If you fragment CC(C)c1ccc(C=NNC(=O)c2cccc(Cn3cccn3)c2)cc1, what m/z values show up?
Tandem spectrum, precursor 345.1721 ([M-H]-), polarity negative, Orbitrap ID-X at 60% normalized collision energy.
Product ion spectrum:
mz,intensity,formula
41.9983,100,CNO-
67.0300,93,C3H3N2-
182.0726,22,C11H8N3-
159.0816,17,
102.0348,10,C7H4N-
157.0772,5,C10H9N2-
144.0581,5,
